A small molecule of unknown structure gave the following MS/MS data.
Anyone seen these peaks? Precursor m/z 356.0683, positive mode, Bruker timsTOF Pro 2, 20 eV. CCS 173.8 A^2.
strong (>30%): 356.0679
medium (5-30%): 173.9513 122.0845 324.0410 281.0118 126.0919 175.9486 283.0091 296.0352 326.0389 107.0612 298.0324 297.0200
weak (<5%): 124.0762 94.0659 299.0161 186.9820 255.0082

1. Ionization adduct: [M+H]+
2. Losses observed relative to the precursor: CH4O (methanol) to 324.0410
3. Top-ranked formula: C14H15Cl2N5O2
4. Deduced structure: COC1CN(C(=O)c2c(Cl)cncc2Cl)CC1c1cn(C)nn1
5. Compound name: 3,5-dichloro-4-[(3S,4S)-3-methoxy-4-(1-methyl-1H-1,2,3-triazol-4-yl)pyrrolidine-1-carbonyl]pyridine
